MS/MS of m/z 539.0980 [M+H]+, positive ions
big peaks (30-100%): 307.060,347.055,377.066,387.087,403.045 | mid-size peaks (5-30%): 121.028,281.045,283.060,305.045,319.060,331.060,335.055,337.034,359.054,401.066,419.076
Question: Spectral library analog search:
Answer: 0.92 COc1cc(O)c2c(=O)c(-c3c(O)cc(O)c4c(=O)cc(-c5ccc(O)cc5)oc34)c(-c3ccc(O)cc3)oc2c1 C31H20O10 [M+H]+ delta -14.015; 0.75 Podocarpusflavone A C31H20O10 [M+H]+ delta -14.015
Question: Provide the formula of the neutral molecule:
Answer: C30H18O10
Question: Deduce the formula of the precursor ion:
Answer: C30H19O10+
Question: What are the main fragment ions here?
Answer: 419.076 C23H15O8+, 401.066 C23H13O7+, 387.087 C23H15O6+, 337.034 C18H9O7+
Question: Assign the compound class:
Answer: Flavonoids / Biflavonoids and polyflavonoids
Question: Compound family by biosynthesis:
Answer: Shikimates and Phenylpropanoids / Flavonoids
Question: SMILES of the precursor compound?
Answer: c1cc(O)ccc1-c1cc(=O)c2c(O)cc(O)c(-c3c(-c4ccc(O)cc4)oc4cc(O)cc(O)c4c3=O)c2o1
Question: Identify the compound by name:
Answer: 3,8'-Biapigenin
Question: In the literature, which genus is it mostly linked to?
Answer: Hypericum
Question: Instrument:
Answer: Orbitrap ID-X
Question: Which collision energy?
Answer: NCE 60
